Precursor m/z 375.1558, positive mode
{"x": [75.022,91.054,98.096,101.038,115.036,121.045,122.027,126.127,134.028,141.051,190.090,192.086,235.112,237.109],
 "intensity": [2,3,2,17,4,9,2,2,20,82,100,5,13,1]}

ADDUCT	[M+H]+
FORMULA	C17H24F2N2O3S
PRECURSOR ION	C17H25F2N2O3S+
FRAGMENTS	190.090 C8H16NO2S+; 141.051 C8H7F2+; 134.028 C4H8NO2S+; 121.045 C8H6F+; 115.036 C6H5F2+; 101.038 C8H5+; 91.054 C7H7+
SMILES	CCCCC(C(=O)NC(C)c1ccc(F)c(F)c1)N1CCCS1(=O)=O
INSTRUMENT	Bruker timsTOF Pro 2
COLLISION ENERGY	stepped 20/40/60 eV
CCS	186.6
